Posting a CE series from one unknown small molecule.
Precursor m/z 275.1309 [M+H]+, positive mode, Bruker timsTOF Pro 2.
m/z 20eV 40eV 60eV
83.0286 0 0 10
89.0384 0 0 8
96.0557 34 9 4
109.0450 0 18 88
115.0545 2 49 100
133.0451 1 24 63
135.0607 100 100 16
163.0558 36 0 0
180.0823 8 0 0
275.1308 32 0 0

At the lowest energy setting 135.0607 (C9H8F+) is the base peak; at the highest, 115.0545 (C9H7+) is.
- Assign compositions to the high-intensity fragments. 163.0558 C10H8FO+, 135.0607 C9H8F+, 133.0451 C9H6F+, 115.0545 C9H7+, 109.0450 C7H6F+, 96.0557 C4H6N3+
- So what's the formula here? C14H15FN4O
- Suggested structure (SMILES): CC(NC(=O)C1(c2cccc(F)c2)CC1)c1nc[nH]n1
